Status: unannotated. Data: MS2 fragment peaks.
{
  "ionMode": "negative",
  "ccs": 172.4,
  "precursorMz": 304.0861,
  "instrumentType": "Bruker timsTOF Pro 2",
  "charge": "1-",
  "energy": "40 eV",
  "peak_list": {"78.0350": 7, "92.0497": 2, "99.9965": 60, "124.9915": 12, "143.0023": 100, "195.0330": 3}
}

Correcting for [M-H]-, the parent compound comes out at 304.0861 + 1.0073 = 305.0934 Da.
Of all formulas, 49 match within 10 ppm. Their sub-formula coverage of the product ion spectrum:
C10H13F2N5O4 -0.6 ppm, 100%
C15H16ClN3O2 +0.9 ppm, 100%
C8H16ClN9S -1.4 ppm, 100%
C10H17Cl2N7 +3.7 ppm, 100%
The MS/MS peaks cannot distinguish C15H16ClN3O2 from C10H17Cl2N7. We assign C15H16ClN3O2 (+0.9 ppm error, RDBE 9).
Fragment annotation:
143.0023 C5H4ClN2O-, loss of C10H11NO
124.9915 C5H2ClN2-, loss of C10H13NO2
99.9965 C4H3ClN-, loss of C11H12N2O2
78.0350 C5H4N-, loss of C10H11ClN2O2
Product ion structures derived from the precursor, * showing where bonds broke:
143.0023 *NC(=O)c1cc(Cl)c[nH]1
99.9965 *c1cc(Cl)c[nH]1
78.0350 *c1ccncc1
Best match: O=C(NC1CCCOC1c1ccncc1)c1cc(Cl)c[nH]1 [C15H16ClN3O2]
